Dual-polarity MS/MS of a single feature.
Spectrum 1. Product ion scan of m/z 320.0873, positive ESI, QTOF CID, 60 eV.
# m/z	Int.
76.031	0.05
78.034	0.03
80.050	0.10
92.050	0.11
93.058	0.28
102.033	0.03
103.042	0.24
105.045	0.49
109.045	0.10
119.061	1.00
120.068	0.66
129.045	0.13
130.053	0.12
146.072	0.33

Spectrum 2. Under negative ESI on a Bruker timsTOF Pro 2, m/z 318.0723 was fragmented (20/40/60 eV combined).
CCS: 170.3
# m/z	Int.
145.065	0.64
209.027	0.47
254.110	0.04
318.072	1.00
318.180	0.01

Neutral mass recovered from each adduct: 319.0800 from 320.0873 as [M+H]+; 319.0796 from 318.0723 as [M-H]-.
{"formula": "C15H14FN3O2S", "fragments": "from the [M-H]- precursor, 209.027 C8H7N3O2S-", "name": "1-(3-fluorophenyl)-N-(6-methyl-1H-indazol-5-yl)methanesulfonamide", "smiles": "Cc1cc2[nH]ncc2cc1NS(=O)(=O)Cc1cccc(F)c1"}
